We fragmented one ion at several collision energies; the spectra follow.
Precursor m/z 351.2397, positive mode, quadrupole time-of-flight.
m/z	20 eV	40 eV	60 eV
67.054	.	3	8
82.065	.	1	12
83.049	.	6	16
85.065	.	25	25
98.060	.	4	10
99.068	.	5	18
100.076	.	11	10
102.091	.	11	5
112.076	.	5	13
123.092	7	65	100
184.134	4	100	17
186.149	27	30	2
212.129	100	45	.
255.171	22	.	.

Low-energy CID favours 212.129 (C11H18NO3+), whereas high-energy CID favours 123.092 (C7H11N2+).
{"adduct": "[M+H]+", "fragments": "255.171 C13H23N2O3+, 212.129 C11H18NO3+, 186.149 C10H20NO2+, 184.134 C10H18NO2+, 123.092 C7H11N2+, 112.076 C6H10NO+, 102.091 C5H12NO+, 100.076 C5H10NO+", "formula": "C18H30N4O3", "smiles": "Cc1c(C(C)NC(=O)N(CC2CCCO2)CC2CCCO2)cnn1C"}
